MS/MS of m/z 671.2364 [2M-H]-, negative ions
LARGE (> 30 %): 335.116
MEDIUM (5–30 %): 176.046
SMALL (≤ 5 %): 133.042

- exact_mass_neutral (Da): 336.1222
- Formula: C18H16N4O3
- Can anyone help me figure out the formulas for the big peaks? 335.116 C18H15N4O3-, 176.046 C8H6N3O2-
- What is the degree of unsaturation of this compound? 13
- Top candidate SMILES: O=C(NC1CC(=O)N(c2ccccc2)C1)c1ccc2[nH]c(=O)[nH]c2c1
- MS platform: Bruker timsTOF Pro 2
- Energy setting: 20/40/60 eV combined
- Collision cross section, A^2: 264.4
